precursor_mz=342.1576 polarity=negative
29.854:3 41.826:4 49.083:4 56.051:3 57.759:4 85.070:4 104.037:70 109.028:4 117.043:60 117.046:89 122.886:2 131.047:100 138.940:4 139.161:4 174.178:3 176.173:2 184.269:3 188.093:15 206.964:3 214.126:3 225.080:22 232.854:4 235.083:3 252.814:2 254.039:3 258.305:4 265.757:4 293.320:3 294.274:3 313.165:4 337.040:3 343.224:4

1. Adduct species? [M-H]-
2. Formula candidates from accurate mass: C17H21N5O3 (+1.3 ppm), C14H25ClF3N3O (+3.1 ppm), C14H28ClF2N3S (-3.4 ppm), C17H26FNO3S (+9.1 ppm); 43 CHNOPSFCl formulas within 10 ppm
3. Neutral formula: C17H21N5O3
4. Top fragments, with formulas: 225.080 C12H9N4O-; 214.126 C14H16NO-; 188.093 C9H10N5-; 109.028 C6H5O2-; 56.051 C3H6N-
5. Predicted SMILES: c1c(NC(=O)C2CCC(C(=O)O)CC2)cccc1-c1nnnn1CC
6. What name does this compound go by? (1r,4r)-4-{[3-(1-ethyl-1H-1,2,3,4-tetrazol-5-yl)phenyl]carbamoyl}cyclohexane-1-carboxylic acid
7. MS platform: Bruker timsTOF Pro 2
8. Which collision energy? 60 eV
9. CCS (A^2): 192.1
